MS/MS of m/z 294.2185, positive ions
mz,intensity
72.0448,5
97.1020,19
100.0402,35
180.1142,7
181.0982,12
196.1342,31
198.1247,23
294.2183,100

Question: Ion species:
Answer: [M+H]+
Question: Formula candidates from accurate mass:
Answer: C13H28FN3O3 (-0.8 ppm), C16H27N3O2 (+3.1 ppm), C11H28ClN7 (+6.0 ppm), C9H24FN9O (+8.3 ppm), C11H25F2N7 (-9.3 ppm); 9 CHNOPSFCl formulas within 10 ppm
Question: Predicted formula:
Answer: C16H27N3O2
Question: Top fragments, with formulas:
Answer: 198.1247 C9H16N3O2+, 181.0982 C9H13N2O2+, 180.1142 C9H14N3O+, 97.1020 C7H13+, 72.0448 C3H6NO+
Question: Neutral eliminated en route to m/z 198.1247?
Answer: C7H12
Question: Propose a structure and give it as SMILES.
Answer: CC1CCCCC1NC(=O)CCc1nc(C(C)(C)C)no1
Question: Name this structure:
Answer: 3-(3-tert-butyl-1,2,4-oxadiazol-5-yl)-N-(2-methylcyclohexyl)propanamide
Question: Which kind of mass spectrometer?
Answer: Bruker timsTOF Pro 2
Question: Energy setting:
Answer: 20/40/60 eV combined
Question: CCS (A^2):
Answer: 178.3
